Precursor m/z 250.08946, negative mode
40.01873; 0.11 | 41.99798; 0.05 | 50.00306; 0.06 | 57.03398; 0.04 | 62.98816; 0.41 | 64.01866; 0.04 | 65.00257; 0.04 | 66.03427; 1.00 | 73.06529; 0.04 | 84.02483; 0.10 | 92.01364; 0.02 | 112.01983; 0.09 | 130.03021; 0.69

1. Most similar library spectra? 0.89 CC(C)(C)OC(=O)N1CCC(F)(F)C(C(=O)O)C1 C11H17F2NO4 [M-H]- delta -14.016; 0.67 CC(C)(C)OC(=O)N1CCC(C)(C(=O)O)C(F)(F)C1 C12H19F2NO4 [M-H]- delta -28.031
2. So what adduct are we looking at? [M-H]-
3. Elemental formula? C10H15F2NO4
4. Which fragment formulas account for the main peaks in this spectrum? 84.02483 C4H3FN-, 66.03427 C4H4N-, 40.01873 C2H2N-
5. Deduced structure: CC(C)(C)OC(=O)N1CC(C(=O)O)(C(F)F)C1
6. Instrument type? Orbitrap ID-X
7. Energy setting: 60% (normalized)
